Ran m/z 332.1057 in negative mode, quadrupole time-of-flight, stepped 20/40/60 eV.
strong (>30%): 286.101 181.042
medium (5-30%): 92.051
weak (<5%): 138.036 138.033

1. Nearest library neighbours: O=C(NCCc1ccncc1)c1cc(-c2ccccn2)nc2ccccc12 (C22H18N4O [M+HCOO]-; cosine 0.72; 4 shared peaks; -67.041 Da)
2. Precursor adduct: [M+HCOO]-
3. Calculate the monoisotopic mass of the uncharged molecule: 287.1070
4. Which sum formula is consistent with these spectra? C15H14FN3O2
5. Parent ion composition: C16H15FN3O4-
6. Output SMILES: NC(=O)c1cc(F)cc(C(=O)NCCc2ccccn2)c1
